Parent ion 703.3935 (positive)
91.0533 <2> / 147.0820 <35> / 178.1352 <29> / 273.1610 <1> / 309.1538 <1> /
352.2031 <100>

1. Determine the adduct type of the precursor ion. [2M+H]+
2. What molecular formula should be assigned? C21H25N3O2
3. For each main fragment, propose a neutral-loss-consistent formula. 352.2031 C21H26N3O2+, 178.1352 C10H16N3+, 147.0820 C10H11O+
4. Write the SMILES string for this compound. COc1ccc2c(c1)CCC2C(=O)N1CCN(Cc2ccncc2)CC1
5. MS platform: Bruker timsTOF Pro 2
6. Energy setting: 40 eV
7. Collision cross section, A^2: 272.9
